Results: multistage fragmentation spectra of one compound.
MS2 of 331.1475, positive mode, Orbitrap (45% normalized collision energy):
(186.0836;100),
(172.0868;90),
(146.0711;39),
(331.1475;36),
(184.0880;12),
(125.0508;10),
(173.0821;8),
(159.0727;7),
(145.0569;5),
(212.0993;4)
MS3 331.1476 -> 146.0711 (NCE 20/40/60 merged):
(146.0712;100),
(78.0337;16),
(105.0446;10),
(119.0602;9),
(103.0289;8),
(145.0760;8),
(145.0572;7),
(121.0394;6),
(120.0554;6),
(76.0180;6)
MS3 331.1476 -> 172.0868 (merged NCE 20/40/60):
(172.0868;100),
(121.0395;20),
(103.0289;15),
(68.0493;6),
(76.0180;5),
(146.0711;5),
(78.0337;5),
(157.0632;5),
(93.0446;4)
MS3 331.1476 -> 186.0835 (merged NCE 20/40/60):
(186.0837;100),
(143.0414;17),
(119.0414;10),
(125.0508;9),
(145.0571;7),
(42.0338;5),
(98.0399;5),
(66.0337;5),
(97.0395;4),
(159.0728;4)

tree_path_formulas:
C16H17F2N6+ -(C8H9F2N3)-> C8H8N3+
C16H17F2N6+ -(C6H7F2N3)-> C10H10N3+
C16H17F2N6+ -(C8H7N3)-> C8H10F2N3+
Adduct	[M+H]+
Formula	C16H16F2N6
Smiles	Cc1nc(C(F)F)cc(N2CCN(c3ncccc3C#N)CC2)n1
Name	2-{4-[6-(difluoromethyl)-2-methylpyrimidin-4-yl]piperazin-1-yl}pyridine-3-carbonitrile
